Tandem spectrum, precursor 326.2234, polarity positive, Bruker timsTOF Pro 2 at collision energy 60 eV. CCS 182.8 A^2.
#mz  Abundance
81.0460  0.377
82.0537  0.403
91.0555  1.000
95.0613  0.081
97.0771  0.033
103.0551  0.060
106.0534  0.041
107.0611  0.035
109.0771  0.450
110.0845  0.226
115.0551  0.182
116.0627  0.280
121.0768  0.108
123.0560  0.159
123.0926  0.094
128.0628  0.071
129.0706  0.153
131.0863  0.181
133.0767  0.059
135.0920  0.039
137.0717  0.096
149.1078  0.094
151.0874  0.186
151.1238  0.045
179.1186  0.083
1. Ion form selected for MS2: [M+H]+
2. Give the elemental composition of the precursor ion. C20H28N3O+
3. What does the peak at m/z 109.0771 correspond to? C6H9N2+
4. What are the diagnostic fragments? 91.0555 = benzyl/tropylium
5. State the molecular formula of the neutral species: C20H27N3O
6. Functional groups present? secondary amine, benzene ring, imidazole
7. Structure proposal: CCn1ccnc1C1OCCCC1NC1CC(c2ccccc2)C1
